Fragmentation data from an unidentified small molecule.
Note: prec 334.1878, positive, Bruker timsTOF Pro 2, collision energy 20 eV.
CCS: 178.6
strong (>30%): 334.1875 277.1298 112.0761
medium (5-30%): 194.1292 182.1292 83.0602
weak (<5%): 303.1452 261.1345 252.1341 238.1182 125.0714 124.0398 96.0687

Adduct [M+H]+ -> M = 334.1878 - 1.0073 = 333.1805 Da
There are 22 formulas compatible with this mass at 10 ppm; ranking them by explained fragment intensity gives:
C16H23N5O3 +1.3 ppm, 100%
C11H24ClN9O +3.9 ppm, 100%
C10H24N9O2P +4.4 ppm, 100%
Tied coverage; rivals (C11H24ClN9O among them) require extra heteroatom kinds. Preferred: C16H23N5O3, +1.3 ppm, RDBE 8.
My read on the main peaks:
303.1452 C15H19N4O3+, loss of methylamine (CH5N)
277.1298 C13H17N4O3+, loss of C3H7N
252.1341 C12H18N3O3+, loss of C4H6N2
238.1182 C11H16N3O3+, loss of C5H8N2
194.1292 C10H16N3O+, loss of C6H8N2O2
182.1292 C9H16N3O+, loss of C7H8N2O2
112.0761 C6H10NO+, loss of C10H14N4O2
83.0602 C4H7N2+, loss of C12H17N3O3
Fragment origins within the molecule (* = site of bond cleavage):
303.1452 *CCOC(CNC(=O)c1c(C)noc1C)C(*)c1cncn1C
277.1298 *OC(CNC(=O)c1c(C)noc1C)C(*)c1cncn1C
252.1341 *C1C(CNC(=O)c2c(C)noc2C)OCCN1C
194.1292 *CC1OCCN(C)C1c1cncn1C
Pretty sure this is Cc1noc(C)c1C(=O)NCC1OCCN(C)C1c1cncn1C - formula checks out as C16H23N5O3.
